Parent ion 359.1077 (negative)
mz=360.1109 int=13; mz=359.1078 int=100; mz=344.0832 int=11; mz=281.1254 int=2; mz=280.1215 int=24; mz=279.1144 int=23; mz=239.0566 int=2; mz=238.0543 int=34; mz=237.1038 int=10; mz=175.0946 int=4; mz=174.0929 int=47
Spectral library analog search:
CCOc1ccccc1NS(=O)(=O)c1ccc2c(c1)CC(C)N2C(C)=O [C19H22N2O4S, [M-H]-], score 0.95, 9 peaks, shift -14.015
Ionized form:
[M-H]-
What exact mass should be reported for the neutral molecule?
360.1144
Give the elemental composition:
C18H20N2O4S
Annotated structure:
COc1ccccc1NS(=O)(=O)c1ccc2c(c1)CCCN2C(C)=O
MS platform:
Bruker timsTOF Pro 2
CE:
stepped 20/40/60 eV
Collision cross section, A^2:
185.9
